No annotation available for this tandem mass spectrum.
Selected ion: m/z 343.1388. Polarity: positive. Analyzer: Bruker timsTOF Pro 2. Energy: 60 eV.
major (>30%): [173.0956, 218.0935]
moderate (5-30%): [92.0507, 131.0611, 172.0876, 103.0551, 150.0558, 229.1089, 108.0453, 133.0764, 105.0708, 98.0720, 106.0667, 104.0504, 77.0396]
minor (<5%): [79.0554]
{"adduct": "[M+H]+", "formula": "C15H17F3N4O2", "smiles": "Cc1nc(C)n(-c2ccc(C(=O)N(CCO)CC(F)(F)F)cc2)n1"}
